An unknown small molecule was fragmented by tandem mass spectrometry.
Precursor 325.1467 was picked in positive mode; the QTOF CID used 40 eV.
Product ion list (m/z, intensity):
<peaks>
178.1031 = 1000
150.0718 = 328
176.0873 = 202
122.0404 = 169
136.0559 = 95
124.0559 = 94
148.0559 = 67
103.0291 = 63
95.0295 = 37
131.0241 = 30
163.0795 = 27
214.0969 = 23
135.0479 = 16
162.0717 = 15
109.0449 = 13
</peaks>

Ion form [M+H]+; neutral M computed as 325.1467 - 1.0073 = 324.1394.
The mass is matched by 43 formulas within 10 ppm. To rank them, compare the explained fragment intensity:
C15H18F2N4O2 -1.1 ppm, 99%
C18H17FN4O +2.4 ppm, 99%
C16H22FN2O2P -2.7 ppm, 99%
C17H22ClFN2O -3.2 ppm, 99%
C11H14F2N10 +7.2 ppm, 99%
Coverage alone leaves C18H17FN4O and C11H14F2N10 tied. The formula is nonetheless C18H17FN4O (+2.4 ppm, RDBE 12).
Fragment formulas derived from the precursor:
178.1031 C11H13FN+, loss of C7H5N3O
176.0873 C11H11FN+, loss of C7H7N3O
150.0718 C9H9FN+, loss of C9H9N3O
148.0559 C9H7FN+, loss of C9H11N3O
136.0559 C8H7FN+, loss of C10H11N3O
124.0559 C7H7FN+, loss of C11H11N3O
122.0404 C7H5FN+, loss of C11H13N3O
103.0291 C6H3N2+, loss of C12H15FN2O
95.0295 C6H4F+, loss of C12H14N4O
Bond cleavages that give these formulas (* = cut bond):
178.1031 *C1CCCN(c2cccc(F)c2)C1
176.0873 *C1CCCN(c2cccc(F)c2)C1
103.0291 *c1ccc(C#N)cn1
95.0295 *c1cccc(F)c1
Compound: N#Cc1ccc(C(=O)NC2CCCN(c3cccc(F)c3)C2)nc1; Formula: C18H17FN4O
